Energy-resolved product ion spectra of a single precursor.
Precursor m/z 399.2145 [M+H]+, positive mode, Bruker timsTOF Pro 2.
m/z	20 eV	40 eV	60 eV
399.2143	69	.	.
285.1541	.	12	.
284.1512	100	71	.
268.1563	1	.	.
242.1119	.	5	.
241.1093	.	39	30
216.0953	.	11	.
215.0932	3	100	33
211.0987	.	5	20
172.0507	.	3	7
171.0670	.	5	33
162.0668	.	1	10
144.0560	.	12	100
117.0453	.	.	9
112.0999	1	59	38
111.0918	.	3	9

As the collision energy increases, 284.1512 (C15H18N5O+) gives way to 144.0560 (C8H6N3+) as the dominant ion.
formula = C20H26N6O3
smiles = CC(C(=O)N1CCOCC1)N1CCN(C(=O)c2cc(-n3ccnc3)ccn2)CC1
